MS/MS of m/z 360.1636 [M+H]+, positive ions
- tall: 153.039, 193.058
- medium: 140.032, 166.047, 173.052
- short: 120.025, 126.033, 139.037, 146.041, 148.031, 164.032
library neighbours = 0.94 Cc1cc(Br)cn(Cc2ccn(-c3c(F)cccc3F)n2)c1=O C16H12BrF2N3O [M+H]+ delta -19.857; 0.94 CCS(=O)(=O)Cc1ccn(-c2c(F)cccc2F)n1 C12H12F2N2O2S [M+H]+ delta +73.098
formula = C18H19F2N5O
fragments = 193.058 C10H7F2N2+; 164.032 C9H4F2N+
smiles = COC1CC(c2ncc[nH]2)N(Cc2ccn(-c3c(F)cccc3F)n2)C1
instrument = Bruker timsTOF Pro 2
collision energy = 60 eV
ccs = 178.7
